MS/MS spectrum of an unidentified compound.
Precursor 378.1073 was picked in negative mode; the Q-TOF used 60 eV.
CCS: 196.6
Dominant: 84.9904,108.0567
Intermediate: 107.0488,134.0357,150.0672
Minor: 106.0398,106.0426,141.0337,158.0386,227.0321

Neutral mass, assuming [M-H]-: 378.1073 + 1.0073 = 379.1146 Da.
Elemental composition C18H16F3N3O3 (+0.5 ppm, RDBE 11), picked from 126 formulas within 10 ppm.
Taking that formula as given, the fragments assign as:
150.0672 C7H8N3O-, loss of C11H7F3O2
141.0337 C10H5O-, loss of C8H10F3N3O2
134.0357 C6H4N3O-, loss of C12H11F3O2
108.0567 C5H6N3-, loss of C13H9F3O3
107.0488 C7H7O-, loss of C11H8F3N3O2
84.9904 CF3O-, loss of C17H15N3O2
It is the C18H16F3N3O3 compound drawn as CC(=O)Nc1ccc(NC(=O)C2CC2c2ccc(OC(F)(F)F)cc2)nc1.
